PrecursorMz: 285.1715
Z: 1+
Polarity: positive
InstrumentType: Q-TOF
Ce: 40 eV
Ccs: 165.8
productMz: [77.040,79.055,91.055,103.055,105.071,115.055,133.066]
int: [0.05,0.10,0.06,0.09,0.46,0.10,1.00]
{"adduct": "[M+H]+", "formula": "C16H20N4O", "smiles": "CCc1ccccc1C(=O)N1CCC(n2ccnn2)CC1"}
